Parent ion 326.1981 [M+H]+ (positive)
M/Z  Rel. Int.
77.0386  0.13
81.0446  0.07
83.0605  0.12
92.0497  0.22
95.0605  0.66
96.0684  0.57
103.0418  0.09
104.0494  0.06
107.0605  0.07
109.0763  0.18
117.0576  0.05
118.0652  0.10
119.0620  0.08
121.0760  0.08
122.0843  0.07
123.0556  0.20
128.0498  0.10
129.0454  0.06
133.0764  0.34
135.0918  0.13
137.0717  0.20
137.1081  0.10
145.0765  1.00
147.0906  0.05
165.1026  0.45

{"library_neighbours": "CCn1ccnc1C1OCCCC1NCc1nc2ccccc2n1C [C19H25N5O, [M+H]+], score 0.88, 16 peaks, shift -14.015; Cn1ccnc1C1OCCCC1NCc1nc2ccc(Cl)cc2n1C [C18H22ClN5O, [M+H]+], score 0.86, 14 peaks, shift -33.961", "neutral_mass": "325.1903", "formula": "C18H23N5O", "precursor_ion": "C18H24N5O+", "fragments": "165.1026 C9H13N2O+; 145.0765 C9H9N2+; 137.0717 C7H9N2O+; 133.0764 C8H9N2+; 123.0556 C6H7N2O+; 96.0684 C5H8N2+; 95.0605 C5H7N2+; 92.0497 C6H6N+", "smiles": "Cn1ccnc1C1OCCCC1NCc1nc2ccccc2n1C", "instrument": "Bruker timsTOF Pro 2", "collision_energy": "60 eV", "ccs": "175.4"}
